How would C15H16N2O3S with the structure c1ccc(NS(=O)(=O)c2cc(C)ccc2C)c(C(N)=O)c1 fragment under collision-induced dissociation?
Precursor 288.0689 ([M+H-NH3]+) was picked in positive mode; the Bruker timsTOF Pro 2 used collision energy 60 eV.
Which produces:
77.0387/1.00
79.0543/0.52
92.0261/0.76
103.0546/0.42
105.0705/0.30
179.0735/0.29
180.0814/0.88
208.0761/0.28
Ion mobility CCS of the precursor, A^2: 158.8
